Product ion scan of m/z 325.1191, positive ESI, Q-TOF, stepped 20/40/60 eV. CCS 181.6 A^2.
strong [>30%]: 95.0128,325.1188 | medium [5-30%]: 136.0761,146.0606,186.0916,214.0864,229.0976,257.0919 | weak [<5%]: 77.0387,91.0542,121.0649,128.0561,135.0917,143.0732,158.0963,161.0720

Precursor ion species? [M+H]+. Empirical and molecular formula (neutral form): C18H16N2O4. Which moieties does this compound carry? amide; benzene ring; furan. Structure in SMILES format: Cc1cc(NC(=O)c2ccco2)c(C)cc1NC(=O)c1ccco1.
